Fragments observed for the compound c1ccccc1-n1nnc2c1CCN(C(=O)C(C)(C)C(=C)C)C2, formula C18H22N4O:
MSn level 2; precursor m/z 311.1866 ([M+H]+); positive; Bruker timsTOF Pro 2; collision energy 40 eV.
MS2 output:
77.0389 23 | 83.0858 15 | 104.0502 66 | 117.0582 7 | 128.0502 12 | 128.0624 10 | 129.0707 13 | 130.0672 8 | 143.0739 37 | 154.0654 7 |
155.0730 5 | 156.0815 27 | 171.0560 100 | 184.0638 5 | 199.0964 11
